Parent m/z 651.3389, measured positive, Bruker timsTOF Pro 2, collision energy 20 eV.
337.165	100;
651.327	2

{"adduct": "[2M+Na]+", "formula": "C17H22N4O2", "fragments": "337.165 C17H22N4NaO2+"}
